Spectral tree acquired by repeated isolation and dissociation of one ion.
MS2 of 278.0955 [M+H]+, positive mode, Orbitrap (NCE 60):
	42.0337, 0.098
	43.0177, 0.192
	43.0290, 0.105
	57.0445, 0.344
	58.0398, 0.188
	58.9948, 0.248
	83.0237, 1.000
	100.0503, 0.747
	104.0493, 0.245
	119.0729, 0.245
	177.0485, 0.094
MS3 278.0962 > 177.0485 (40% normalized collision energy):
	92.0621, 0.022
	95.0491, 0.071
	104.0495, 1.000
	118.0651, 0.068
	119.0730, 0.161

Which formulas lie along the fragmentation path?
C13H16N3O2S+ -(C4H7NO2)-> C9H9N2S+
1. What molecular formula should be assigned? C13H15N3O2S
2. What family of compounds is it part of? Benzene and substituted derivatives
3. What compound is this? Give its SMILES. CC(=O)NC1=NN(C(C)=O)C(C)(c2ccccc2)S1
